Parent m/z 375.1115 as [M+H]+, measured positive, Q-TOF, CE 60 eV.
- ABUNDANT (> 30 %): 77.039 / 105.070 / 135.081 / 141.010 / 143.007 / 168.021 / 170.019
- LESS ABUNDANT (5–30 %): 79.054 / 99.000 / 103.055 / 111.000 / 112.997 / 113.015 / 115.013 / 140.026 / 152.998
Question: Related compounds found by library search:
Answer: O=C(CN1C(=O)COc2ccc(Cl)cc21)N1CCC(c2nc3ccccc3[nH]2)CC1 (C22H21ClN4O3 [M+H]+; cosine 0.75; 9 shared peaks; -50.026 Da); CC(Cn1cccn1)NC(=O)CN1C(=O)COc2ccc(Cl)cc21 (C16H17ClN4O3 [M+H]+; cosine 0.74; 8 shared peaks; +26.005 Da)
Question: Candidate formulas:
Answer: C10H12F6N8O (+1.1 ppm), C19H19ClN2O4 (+2.4 ppm), C17H24ClFN2S2 (-3.0 ppm), C18H14N8S (-5.3 ppm); 137 CHNOPSFCl formulas within 10 ppm
Question: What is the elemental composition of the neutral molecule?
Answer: C19H19ClN2O4
Question: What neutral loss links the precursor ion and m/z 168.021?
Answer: C11H13NO3
Question: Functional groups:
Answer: amide, lactam, methoxy, benzene ring, aryl chloride
Question: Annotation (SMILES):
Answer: COc1ccccc1CCNC(=O)CN1C(=O)COc2ccc(Cl)cc21
